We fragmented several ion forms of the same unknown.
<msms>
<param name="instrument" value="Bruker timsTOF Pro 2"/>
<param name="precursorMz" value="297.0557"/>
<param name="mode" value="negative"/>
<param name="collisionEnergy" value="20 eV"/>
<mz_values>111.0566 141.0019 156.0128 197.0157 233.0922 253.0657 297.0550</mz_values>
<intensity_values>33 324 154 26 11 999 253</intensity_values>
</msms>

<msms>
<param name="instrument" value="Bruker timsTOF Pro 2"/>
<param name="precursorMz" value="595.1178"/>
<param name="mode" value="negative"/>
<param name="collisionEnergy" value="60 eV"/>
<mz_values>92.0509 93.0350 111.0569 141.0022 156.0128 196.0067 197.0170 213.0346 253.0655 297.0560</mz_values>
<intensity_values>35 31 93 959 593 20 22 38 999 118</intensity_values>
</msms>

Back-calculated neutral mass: 298.0630 from 297.0557 as [M-H]-; 298.0625 from 595.1178 as [2M-H]-.
1. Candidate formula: C12H14N2O5S
2. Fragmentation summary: from the [M-H]- precursor, 253.0657 C11H13N2O3S-, 156.0128 C6H6NO2S-, 141.0019 C6H5O2S-, 111.0566 C5H7N2O-
3. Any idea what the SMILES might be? O=C(CNS(=O)(=O)c1ccc(C(=O)O)cc1)NC1CC1
